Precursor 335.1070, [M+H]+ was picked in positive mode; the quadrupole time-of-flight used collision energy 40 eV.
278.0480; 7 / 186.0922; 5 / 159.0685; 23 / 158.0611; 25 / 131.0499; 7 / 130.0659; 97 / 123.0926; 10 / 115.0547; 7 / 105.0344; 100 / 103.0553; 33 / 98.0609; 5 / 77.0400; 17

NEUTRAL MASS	334.0987
CANDIDATE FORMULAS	C13H19FN2O5S (-0.4 ppm), C16H18N2O4S (+3.0 ppm), C16H18F4OS (-5.2 ppm), C10H21Cl2FN4O3 (+6.7 ppm), C13H22N2O4S2 (-7.1 ppm); 90 CHNOPSFCl formulas within 10 ppm
FORMULA	C16H18N2O4S
FRAGMENTS	278.0480 C13H12NO4S+; 159.0685 C10H9NO+; 158.0611 C10H8NO+; 130.0659 C9H8N+; 98.0609 C5H8NO+; 77.0400 C6H5+
DIAGNOSTIC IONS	77.0400 = phenyl
GROUPS	amide, sulfone, benzene ring
SMILES	C1CC1NC(=O)C(C)S(=O)(=O)Cc1cc(-c2ccccc2)on1
